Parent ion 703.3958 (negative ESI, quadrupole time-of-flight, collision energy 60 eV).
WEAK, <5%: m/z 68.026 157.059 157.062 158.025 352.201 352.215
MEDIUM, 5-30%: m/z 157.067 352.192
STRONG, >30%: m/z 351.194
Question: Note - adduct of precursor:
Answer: [2M-H]-
Question: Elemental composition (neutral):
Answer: C19H24N6O
Question: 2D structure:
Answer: Cn1nccc1C1OCCCC1CNC(c1ccccc1)c1nnc[nH]1
